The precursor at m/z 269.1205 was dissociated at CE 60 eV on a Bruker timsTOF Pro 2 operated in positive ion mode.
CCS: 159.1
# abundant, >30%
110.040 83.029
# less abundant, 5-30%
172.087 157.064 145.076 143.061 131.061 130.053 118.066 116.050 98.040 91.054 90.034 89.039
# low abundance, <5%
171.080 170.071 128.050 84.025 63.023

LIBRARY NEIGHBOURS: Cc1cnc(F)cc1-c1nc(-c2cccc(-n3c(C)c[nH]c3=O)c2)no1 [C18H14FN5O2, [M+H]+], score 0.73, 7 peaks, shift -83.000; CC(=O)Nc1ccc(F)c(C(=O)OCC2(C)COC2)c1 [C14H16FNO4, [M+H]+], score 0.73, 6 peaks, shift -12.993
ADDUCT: [M+H]+
NEUTRAL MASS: 268.1124
FORMULA: C15H13FN4
FRAGMENTS: 145.076 C9H9N2+, 110.040 C6H5FN+, 90.034 C6H4N+
RDBE: 11
GROUPS: benzene ring; pyridine; pyrimidine; aryl fluoride
SMILES: Cc1ccc2ncnc(NCc3ncccc3F)c2c1
